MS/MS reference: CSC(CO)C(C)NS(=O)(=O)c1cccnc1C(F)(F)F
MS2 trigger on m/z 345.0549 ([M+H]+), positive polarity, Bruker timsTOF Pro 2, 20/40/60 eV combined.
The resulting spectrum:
75.0265:29,96.0250:12,103.0296:39,119.0529:21,123.0356:13,186.9971:44,227.0098:100,345.0551:34
